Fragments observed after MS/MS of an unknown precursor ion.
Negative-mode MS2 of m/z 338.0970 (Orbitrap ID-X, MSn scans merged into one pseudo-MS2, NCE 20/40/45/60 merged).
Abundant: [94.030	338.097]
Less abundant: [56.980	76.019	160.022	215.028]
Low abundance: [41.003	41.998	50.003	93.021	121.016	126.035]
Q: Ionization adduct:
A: [M-H]-
Q: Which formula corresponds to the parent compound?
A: C18H17N3O2S
Q: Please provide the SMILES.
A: CCOc1ccc(C(=O)NCc2cncc(-c3cccs3)c2)cn1
